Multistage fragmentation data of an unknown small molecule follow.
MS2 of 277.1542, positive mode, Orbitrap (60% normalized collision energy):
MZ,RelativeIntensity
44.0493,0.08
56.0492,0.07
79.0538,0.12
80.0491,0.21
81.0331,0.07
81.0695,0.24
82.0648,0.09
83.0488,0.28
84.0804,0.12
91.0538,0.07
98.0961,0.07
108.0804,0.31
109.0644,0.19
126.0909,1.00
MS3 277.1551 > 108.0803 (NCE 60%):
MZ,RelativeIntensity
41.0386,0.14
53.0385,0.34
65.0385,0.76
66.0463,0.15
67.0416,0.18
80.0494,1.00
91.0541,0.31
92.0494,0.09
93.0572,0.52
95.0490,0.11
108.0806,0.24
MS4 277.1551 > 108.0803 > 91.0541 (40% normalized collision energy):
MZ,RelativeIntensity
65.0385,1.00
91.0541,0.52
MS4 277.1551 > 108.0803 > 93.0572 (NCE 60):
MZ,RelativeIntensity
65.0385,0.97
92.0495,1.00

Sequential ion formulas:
C15H21N2O3+ -(C8H11NO3)-> C7H10N+ -(H3N)-> C7H7+
C15H21N2O3+ -(C8H11NO3)-> C7H10N+ -(CH3)-> C6H7N+
How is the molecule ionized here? [M+H]+. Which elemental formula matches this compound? C15H20N2O3. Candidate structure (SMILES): C1C(CC(=O)O)CCCN1C(=O)Nc1cccc(C)c1.
